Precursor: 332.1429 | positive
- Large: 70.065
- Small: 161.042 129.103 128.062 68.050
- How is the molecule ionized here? [M+H]+
- What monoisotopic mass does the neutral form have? 331.1354
- Possible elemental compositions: C17H21N3O2S (+0.5 ppm), C17H18F5N (-1.0 ppm), C16H23ClFNO3 (+1.7 ppm), C9H26ClN7S2 (-7.1 ppm), C15H20F3N3S (+7.9 ppm); 53 CHNOPSFCl formulas within 10 ppm
- State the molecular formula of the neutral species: C17H21N3O2S
- formula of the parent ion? C17H22N3O2S+
- Give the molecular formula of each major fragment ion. 70.065 C4H8N+
- Are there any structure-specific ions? 70.065 = pyrrolinium (proline/pyrrolidine immonium)
- Tentative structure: CNC(=O)C1CCCN1C(=O)NCCc1csc2ccccc12
- Which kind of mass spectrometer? Bruker timsTOF Pro 2
- CE: 60 eV
- CCS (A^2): 172.3
